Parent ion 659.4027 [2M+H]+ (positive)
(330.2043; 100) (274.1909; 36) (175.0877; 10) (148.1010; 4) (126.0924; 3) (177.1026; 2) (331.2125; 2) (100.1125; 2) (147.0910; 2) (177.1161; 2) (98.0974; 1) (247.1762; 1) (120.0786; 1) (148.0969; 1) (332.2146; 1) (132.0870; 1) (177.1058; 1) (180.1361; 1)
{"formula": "C16H23N7O", "precursor_ion": "C32H47N14O2+", "fragments": "330.2043 C16H24N7O+, 148.1010 C9H12N2+, 126.0924 C7H12NO+", "groups": "amide; piperidine", "smiles": "O=C(C1CCCN(c2ccc3nnnn3n2)C1)N1CCCCCC1", "instrument": "Bruker timsTOF Pro 2", "collision_energy": "40 eV", "ccs": "259.8"}
